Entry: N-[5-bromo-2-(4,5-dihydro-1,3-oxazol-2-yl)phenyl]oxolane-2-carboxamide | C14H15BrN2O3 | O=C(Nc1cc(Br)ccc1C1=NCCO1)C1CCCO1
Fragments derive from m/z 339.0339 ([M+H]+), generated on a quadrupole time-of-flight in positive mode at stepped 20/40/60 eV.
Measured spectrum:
Abundant (above 30% of base peak): 71.0497 196.9712 240.9974 339.0343
Less abundant (5-30%): 118.0531
Low abundance (below 5%): 197.9550 311.0392 321.0235
